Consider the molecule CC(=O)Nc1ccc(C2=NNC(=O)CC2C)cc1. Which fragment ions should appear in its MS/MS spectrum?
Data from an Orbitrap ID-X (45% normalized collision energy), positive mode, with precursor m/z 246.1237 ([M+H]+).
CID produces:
strong (>30%): 111.055 120.081 159.092 204.113 246.124
medium (5-30%): 69.033 94.065 119.060 132.081 136.076 144.081 145.076 146.096 160.076 161.071 162.091 174.092 187.087 201.102 205.097
